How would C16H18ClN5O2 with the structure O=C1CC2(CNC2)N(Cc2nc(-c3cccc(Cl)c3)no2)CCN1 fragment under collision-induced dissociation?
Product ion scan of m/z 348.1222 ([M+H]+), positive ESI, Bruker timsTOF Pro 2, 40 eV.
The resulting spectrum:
- 68.049/4 <C4H6N+>
- 82.067/4 <C5H8N+>
- 85.077/16 <C4H9N2+>
- 86.061/5 <C4H8NO+>
- 96.044/12
- 97.076/100 <C5H9N2+>
- 99.056/5 <C4H7N2O+>
- 110.060/14 <C6H8NO+>
- 113.074/10 <C5H9N2O+>
- 122.060/7 <C7H8NO+>
- 124.087/4
- 126.103/48 <C6H12N3+>
- 140.081/4
- 153.021/4
- 168.114/28 <C8H14N3O+>
- 195.031/8
- 206.051/4 <C10H9ClN3+>
- 277.088/4 <C13H14ClN4O+>
CCS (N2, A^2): 187.1
